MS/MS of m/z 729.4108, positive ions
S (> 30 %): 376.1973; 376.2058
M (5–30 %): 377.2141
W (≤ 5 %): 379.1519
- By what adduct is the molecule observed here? [2M+Na]+
- State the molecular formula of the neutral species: C21H27N3O2
- Formula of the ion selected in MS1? C42H54N6NaO4+
- Instrument: Bruker timsTOF Pro 2
- Energy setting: 20 eV
- CCS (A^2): 259.1
